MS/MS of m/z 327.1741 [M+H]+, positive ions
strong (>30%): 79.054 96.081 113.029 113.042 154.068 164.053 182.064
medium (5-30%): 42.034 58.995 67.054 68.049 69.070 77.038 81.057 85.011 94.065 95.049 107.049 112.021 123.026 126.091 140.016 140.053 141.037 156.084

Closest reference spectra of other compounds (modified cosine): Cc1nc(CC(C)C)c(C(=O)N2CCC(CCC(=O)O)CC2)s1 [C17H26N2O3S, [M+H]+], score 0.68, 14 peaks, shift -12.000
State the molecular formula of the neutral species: C16H26N2O3S
Proposed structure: COCC1(O)CCN(C(=O)c2sc(C)nc2CC(C)C)CC1
Instrument: Orbitrap ID-X
Collision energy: NCE 60%
